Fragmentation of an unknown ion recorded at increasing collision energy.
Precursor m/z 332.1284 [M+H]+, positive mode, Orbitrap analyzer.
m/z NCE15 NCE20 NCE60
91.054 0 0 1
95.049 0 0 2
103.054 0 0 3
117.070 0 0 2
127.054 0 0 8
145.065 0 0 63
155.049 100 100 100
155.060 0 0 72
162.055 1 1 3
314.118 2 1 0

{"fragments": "155.049 C11H7O+, 145.065 C10H9O+", "formula": "C21H17NO3", "smiles": "CN1C(=O)C(O)(CC(=O)c2cccc3ccccc23)c2ccccc21"}
